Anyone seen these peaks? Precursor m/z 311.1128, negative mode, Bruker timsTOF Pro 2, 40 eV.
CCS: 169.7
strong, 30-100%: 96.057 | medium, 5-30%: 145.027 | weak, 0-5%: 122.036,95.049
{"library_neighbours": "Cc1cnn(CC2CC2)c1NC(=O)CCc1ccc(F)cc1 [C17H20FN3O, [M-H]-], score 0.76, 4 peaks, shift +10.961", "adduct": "[M-H]-", "formula": "C14H15F3N4O", "precursor_ion": "C14H14F3N4O-", "smiles": "Cc1n[nH]c(CC(=O)NC(C)c2ccccc2C(F)(F)F)n1"}
